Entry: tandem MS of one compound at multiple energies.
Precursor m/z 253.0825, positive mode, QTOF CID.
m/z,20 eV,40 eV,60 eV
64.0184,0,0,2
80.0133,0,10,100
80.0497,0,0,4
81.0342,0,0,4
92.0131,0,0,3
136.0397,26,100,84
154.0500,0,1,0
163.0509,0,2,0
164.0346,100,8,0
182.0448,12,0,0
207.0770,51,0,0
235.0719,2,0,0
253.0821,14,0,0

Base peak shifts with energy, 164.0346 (C8H6NO3+) first, then 80.0133 (C4H2NO+) at the top of the ramp.
1. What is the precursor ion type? [M+H]+
2. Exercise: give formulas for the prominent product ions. 207.0770 C10H11N2O3+; 164.0346 C8H6NO3+; 136.0397 C7H6NO2+; 80.0133 C4H2NO+
3. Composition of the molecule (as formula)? C11H12N2O5
4. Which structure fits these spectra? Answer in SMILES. C(=O)(O)C(C)NC(=O)c1ccc2c(n1)OCCO2
